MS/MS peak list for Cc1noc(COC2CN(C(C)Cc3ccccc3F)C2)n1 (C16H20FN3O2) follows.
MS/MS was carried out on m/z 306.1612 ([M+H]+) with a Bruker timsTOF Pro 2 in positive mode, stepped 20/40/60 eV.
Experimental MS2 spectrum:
s, >30%: 109.0450 [C7H6F+] | m, 5-30%: 83.0296, 137.0764 [C9H10F+], 166.1031 [C10H13FN+], 192.1186 [C12H15FN+], 306.1615 [C16H21FN3O2+] | w, <5%: 101.0714 [C4H9N2O+], 235.1249, 237.1399
CCS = 170.9
